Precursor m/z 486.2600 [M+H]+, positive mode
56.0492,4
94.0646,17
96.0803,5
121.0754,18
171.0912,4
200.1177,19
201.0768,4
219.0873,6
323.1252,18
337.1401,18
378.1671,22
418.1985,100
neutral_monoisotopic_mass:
485.2539
Formula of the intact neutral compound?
C27H31N7O2
Proposed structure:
C#CCN1CCN(c2ccc(Nc3ncc4c(C)c(C(C)=O)c(=O)n(C5CCCC5)c4n3)nc2)CC1
Give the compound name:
Palbociclib-propargyl
MS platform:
Orbitrap ID-X
Collision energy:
NCE 45
